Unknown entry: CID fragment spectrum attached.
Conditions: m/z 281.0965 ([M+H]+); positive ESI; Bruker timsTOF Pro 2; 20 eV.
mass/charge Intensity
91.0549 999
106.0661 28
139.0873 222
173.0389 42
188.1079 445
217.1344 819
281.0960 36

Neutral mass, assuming [M+H]+: 281.0965 - 1.0073 = 280.0892 Da.
Q: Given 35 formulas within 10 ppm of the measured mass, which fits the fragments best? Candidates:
C10H17FN2O4S -0.3 ppm, 100%
C11H21O4PS -2.1 ppm, 81%
C13H16N2O3S +3.8 ppm, 100%
C11H13FN6S -5.1 ppm, 68%
C7H17N6O2PS +7.5 ppm, 100%
Coverage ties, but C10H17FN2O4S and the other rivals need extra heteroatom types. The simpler C13H16N2O3S is right (+3.8 ppm; RDBE 7).
Observed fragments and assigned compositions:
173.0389 C6H9N2O2S+, loss of C7H8O
91.0549 C7H7+, loss of C6H10N2O3S; benzyl/tropylium
This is 1-phenyl-N-[5-(propan-2-yl)-1,2-oxazol-3-yl]methanesulfonamide (C13H16N2O3S): CC(C)c1cc(NS(=O)(=O)Cc2ccccc2)no1
